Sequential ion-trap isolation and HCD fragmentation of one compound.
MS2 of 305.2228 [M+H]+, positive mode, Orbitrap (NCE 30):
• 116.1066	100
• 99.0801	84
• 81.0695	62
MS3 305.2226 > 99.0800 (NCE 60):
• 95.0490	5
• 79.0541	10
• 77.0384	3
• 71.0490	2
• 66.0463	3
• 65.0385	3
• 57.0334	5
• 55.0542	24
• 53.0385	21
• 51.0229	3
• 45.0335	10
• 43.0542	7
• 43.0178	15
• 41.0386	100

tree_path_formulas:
C18H29N2O2+ -(C12H18N2O)-> C6H11O+
{"formula": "C18H28N2O2", "smiles": "Cc1ccccc1C(C)(C)CNC(=O)NC1CCCOCC1"}
